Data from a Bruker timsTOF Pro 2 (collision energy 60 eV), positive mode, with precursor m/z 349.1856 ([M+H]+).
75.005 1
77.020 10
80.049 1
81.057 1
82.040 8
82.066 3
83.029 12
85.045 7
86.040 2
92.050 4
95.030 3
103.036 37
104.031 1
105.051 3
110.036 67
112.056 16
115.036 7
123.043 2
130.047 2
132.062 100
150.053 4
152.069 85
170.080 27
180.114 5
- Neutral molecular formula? C15H23F3N4O2
- Which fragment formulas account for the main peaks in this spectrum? 170.080 C6H11F3NO+; 152.069 C6H9F3N+; 132.062 C6H8F2N+; 103.036 C5H5F2+; 77.020 C3H3F2+
- Enter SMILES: CC(C)CCn1ccc(NC(=O)N2CCC(O)(C(F)(F)F)CC2)n1
